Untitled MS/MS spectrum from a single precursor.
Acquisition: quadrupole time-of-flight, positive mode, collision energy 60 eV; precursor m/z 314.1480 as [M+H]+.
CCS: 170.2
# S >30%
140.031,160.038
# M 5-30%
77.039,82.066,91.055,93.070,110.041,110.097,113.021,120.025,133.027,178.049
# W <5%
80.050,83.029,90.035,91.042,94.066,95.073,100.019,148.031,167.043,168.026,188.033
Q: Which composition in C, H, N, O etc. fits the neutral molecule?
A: C15H18F3N3O
Q: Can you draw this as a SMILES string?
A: NC1CC(NC(=O)Cc2cccc(C(F)(F)F)n2)C12CCC2
